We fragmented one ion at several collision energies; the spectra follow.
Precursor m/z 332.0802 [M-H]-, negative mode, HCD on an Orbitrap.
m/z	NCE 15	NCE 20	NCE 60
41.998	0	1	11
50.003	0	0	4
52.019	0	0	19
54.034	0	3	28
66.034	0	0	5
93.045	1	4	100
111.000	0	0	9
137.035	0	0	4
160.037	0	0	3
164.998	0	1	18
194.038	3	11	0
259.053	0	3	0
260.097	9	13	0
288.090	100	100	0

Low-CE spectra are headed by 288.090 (C15H15ClN3O-); high-CE spectra are headed by 93.045 (C5H5N2-).
Formula: C16H16ClN3O3
Smiles: CCC(NC(=O)c1ccnc(C)n1)(C(=O)O)c1ccc(Cl)cc1
